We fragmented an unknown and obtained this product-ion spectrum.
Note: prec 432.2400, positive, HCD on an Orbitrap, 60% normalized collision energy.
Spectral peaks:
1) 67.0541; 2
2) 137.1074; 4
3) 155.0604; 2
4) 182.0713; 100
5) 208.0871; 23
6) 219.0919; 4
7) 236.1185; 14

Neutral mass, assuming [M+H]+: 432.2400 - 1.0073 = 431.2327 Da.
Mass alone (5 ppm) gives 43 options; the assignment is C25H29N5O2, error +1.4 ppm, RDBE 14.
Identify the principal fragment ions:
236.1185 C15H14N3+, loss of C10H16N2O2
219.0919 C15H11N2+, loss of C10H19N3O2
208.0871 C13H10N3+, loss of C12H20N2O2
182.0713 C11H8N3+, loss of C14H22N2O2
137.1074 C8H13N2+, loss of C17H17N3O2
Substructures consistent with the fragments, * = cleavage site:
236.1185 *C1CCN(c2nc3ccccc3cc2C#N)CC1
137.1074 *CC#CCN1CCN(*)CC1
Conclusion: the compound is C1(OCC#CCN2CCN(C(C)=O)CC2)CCN(c2nc3ccccc3cc2C#N)CC1, formula C25H29N5O2.
